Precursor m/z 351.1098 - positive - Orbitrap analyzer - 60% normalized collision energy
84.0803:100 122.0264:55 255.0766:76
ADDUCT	[M+Na]+
FORMULA	C13H20N4O4S
PRECURSOR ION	C13H20N4NaO4S+
FRAGMENTS	255.0766 C9H16N2NaO3S+, 122.0264 C3H8NO2S+, 84.0803 C5H10N+
SMILES	C1CCC(Oc2cccnn2)CN1C(=O)CN(C)S(C)(=O)=O
